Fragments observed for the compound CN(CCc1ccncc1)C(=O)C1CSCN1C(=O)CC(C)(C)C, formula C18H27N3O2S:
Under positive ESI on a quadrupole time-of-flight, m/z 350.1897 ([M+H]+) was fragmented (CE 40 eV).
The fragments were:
88.0220 22.2 = C3H6NS+; 99.0808 5.3 = C6H11O+; 106.0654 100.0 = C7H8N+; 130.0325 5.3 = C5H8NOS+; 147.0591 5.9 = C5H11N2OS+
Ion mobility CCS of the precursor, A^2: 181.0
